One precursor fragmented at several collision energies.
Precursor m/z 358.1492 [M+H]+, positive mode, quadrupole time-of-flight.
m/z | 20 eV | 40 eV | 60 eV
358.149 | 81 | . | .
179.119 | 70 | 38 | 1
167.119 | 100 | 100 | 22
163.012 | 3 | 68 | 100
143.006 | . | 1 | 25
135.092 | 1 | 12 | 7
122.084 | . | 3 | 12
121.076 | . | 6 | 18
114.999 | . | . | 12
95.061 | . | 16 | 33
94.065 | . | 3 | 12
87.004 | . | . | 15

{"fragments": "163.012 C5H2F3N2O+; 121.076 C7H9N2+; 95.061 C5H7N2+; 94.065 C6H8N+", "formula": "C15H18F3N5O2", "smiles": "c1cc(C2OCCCC2CNC(=O)c2cc(C(F)(F)F)n[nH]2)n(C)n1", "name": "N-{[(2R,3S)-2-(1-methyl-1H-pyrazol-5-yl)oxan-3-yl]methyl}-3-(trifluoromethyl)-1H-pyrazole-5-carboxamide"}
